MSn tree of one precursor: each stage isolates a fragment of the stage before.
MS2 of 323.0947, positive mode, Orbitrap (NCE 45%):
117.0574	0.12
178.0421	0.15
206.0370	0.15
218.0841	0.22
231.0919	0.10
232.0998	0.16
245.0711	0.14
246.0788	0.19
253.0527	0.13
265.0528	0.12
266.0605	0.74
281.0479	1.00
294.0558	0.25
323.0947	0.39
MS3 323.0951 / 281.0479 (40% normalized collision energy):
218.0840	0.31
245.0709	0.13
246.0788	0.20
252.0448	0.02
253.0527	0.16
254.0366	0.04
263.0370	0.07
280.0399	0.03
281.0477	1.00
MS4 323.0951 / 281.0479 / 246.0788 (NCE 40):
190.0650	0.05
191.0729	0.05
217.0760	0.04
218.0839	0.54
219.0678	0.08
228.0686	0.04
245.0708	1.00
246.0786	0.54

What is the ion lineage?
C19H16ClN2O+, minus C3H6 gives C16H10ClN2O+, minus Cl gives C16H10N2O+
1. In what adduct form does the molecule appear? [M+H-H2O]+
2. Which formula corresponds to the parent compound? C19H17ClN2O2
3. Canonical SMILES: CCCN1C(=O)C(O)(c2c[nH]c3ccccc23)c2cc(Cl)ccc21
